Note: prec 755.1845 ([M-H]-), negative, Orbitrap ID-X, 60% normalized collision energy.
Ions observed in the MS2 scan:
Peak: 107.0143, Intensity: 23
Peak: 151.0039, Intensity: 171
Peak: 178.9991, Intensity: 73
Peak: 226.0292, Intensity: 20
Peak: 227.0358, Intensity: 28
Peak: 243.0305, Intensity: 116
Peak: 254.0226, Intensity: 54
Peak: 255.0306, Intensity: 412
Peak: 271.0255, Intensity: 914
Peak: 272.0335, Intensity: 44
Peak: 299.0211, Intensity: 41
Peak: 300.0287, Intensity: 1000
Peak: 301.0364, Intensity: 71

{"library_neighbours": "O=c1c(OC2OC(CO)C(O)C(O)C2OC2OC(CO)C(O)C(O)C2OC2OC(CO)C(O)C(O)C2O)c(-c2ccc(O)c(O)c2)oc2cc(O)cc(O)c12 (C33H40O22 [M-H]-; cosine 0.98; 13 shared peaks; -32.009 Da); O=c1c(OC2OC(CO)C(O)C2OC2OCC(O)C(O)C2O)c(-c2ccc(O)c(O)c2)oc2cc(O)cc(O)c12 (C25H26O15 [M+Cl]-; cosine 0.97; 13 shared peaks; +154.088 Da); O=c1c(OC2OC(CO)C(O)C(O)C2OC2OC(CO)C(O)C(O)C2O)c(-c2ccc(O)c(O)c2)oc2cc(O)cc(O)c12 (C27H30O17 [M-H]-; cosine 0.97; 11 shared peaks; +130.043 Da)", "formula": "C36H36O18", "precursor_ion": "C36H35O18-", "class": "Phenylpropanoids and polyketides > Flavonoids", "smiles": "CC1OC(Oc2c(-c3ccc(O)c(O)c3)oc3cc(O)cc(O)c3c2=O)C(OC2OC(COC(=O)C=Cc3ccc(O)cc3)C(O)C(O)C2O)C(O)C1O", "name": "Quercetin 3-O-[2''-O-(6'''-O-p-coumaroyl)-b-D-glucopyranosyl]-a-L-rhamnopyranoside", "reported_from": "Ginkgo biloba"}
